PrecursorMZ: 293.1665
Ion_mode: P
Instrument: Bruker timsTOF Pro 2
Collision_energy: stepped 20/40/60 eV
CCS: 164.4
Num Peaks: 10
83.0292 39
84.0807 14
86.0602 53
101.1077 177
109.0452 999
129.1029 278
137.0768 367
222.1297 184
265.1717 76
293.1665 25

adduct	[M+H]+
formula	C16H21FN2O2
precursor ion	C16H22FN2O2+
neutral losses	CO (carbon monoxide) to 265.1717
rdbe	7
smiles	CCC(C(=O)N1CCCNC(=O)C1C)c1ccc(F)cc1
